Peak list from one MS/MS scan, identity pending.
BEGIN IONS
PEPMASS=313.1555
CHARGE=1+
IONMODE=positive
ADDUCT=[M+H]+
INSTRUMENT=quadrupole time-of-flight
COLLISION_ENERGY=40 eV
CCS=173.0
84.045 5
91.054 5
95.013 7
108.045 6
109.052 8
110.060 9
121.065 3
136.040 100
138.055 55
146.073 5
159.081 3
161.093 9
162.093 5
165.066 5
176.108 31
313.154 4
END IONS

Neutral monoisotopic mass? 312.1474. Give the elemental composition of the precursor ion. C18H21N2O3+. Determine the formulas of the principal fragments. 176.108 C11H14NO+; 138.055 C7H8NO2+; 136.040 C7H6NO2+. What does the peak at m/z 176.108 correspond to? C11H14NO+. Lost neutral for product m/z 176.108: C7H7NO2. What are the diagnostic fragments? 91.054 = benzyl/tropylium. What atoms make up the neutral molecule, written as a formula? C18H20N2O3. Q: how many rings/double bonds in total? 10. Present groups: amide; methoxy; benzene ring; pyridine; pyrrolidine. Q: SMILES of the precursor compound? COc1cccc(C2CCCN2C(=O)c2ccc(=O)n(C)c2)c1.
